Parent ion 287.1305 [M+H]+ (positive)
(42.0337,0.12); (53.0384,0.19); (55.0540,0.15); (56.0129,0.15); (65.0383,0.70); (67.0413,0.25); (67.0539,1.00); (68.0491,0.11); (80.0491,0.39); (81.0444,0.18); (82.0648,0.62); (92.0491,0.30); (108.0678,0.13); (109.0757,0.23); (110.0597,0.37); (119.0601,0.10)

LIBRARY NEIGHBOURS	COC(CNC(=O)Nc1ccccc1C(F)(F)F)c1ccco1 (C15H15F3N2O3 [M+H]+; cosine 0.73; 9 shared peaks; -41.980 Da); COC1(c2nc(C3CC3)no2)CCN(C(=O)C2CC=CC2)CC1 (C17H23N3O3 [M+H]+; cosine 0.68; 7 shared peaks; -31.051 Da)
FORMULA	C12H16F2N4O2
FRAGMENTS	82.0648 C5H8N+, 67.0539 C5H7+, 65.0383 C5H5+
SMILES	O=C(NC1CC1)N1CCC(c2noc(C(F)F)n2)CC1
INSTRUMENT	Orbitrap ID-X
COLLISION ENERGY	NCE 60
